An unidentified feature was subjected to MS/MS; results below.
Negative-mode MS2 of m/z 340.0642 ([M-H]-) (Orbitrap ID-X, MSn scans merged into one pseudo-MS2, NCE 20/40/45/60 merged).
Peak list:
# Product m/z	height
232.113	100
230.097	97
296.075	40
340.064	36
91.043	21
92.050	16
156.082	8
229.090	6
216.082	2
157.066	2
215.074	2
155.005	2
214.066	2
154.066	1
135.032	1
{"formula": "C18H15NO4S", "smiles": "C(=O)(O)c1ccccc1NS(=O)(=O)c1ccc(C)c2ccccc12"}
